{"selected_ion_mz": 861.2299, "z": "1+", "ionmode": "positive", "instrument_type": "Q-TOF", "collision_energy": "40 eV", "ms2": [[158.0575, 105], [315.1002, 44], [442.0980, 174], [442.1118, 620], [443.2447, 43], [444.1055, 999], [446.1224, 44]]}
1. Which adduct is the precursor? [2M+Na]+
2. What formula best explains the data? C20H26BrN3O2
3. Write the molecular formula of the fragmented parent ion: C40H52Br2N6NaO4+
4. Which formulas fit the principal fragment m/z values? 158.0575 C8H9NNaO+
5. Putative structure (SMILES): CC(Cc1ccc(Br)cc1)NC(=O)C1CCOC1c1cnn(C(C)C)c1
